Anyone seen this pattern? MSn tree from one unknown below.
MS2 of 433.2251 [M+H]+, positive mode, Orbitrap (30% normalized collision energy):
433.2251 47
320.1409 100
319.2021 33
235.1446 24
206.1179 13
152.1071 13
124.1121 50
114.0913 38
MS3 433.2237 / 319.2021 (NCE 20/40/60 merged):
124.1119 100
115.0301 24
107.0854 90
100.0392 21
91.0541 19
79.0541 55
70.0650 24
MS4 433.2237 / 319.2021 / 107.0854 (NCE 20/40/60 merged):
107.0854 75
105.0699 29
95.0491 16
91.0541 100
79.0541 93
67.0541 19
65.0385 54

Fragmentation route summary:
C22H30FN4O4+, minus C4H3FN2O gives C18H27N2O3+, minus C10H16N2O3 gives C8H11+
Which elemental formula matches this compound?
C22H29FN4O4
Proposed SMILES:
O=C(C1CC(=O)N(C2CCOCC2)C1)N1CC2CCCC2(COc2ncc(F)cn2)C1
